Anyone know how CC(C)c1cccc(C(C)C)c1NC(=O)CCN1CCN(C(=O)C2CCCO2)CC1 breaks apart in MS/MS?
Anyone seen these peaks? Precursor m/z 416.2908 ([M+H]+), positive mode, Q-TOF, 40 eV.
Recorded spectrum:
71.050:49 C4H7O+;99.092:154 C5H11N2+;142.087:29 C7H12NO2+;169.134:55 C9H17N2O+;197.129:1000 C10H17N2O2+
